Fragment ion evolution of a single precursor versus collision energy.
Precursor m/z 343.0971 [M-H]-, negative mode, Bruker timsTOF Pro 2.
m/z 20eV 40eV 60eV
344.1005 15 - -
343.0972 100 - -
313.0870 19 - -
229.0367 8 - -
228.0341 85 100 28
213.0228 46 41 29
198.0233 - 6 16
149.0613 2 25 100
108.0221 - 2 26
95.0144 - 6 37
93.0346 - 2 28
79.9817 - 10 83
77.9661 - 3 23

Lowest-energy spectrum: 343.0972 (C14H19N2O6S-) on top. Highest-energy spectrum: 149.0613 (C9H9O2-) on top.
Determine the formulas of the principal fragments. 313.0870 C13H17N2O5S-; 228.0341 C9H10NO4S-; 213.0228 C9H9O4S-; 198.0233 C8H8NO3S-; 149.0613 C9H9O2-; 108.0221 C6H4O2-; 93.0346 C6H5O-; 79.9817 H2NO2S-. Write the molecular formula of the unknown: C14H20N2O6S. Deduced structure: O=C(CCCNS(=O)(=O)c1ccc2c(c1)OCCCO2)NOC.
